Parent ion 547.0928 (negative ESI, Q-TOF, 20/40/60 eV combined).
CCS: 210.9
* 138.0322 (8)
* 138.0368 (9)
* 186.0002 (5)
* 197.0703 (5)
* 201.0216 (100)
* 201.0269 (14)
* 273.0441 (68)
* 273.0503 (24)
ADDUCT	[2M-H]-
FORMULA	C11H14O6S
PRECURSOR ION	C22H27O12S2-
FRAGMENTS	273.0441 C11H13O6S-, 201.0216 C8H9O4S-, 186.0002 C7H6O4S-
GROUPS	carboxylic acid, sulfone, methoxy, benzene ring
SMILES	COc1ccc(S(=O)(=O)CCC(=O)O)cc1OC
NAME	3-(3,4-dimethoxybenzenesulfonyl)propanoic acid
